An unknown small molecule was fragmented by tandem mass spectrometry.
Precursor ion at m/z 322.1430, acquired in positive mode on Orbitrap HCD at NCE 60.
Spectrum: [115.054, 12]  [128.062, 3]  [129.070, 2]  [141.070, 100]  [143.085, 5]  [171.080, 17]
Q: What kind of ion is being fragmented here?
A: [M+H]+
Q: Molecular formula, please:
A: C20H19NO3
Q: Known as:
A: 4-({[(2-methoxy-1-naphthyl)methyl]amino}methyl)benzoic acid
Q: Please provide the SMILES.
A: COc1ccc2ccccc2c1CNCc1ccc(C(=O)O)cc1
